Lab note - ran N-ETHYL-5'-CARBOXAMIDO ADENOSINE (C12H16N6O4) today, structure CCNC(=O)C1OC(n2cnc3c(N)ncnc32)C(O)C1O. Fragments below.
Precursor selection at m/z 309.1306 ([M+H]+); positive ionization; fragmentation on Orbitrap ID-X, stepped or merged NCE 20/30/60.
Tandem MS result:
# tall, 30-100%
136.0617 [C5H6N5+]
# medium, 5-30%
85.0283 [C4H5O2+] 174.0762 [C7H12NO4+] 264.0728 [C10H10N5O4+] 309.1306 [C12H17N6O4+]
# short, 0-5%
44.0130 [CH2NO+] 72.0443 [C3H6NO+] 236.0781 [C9H10N5O3+]
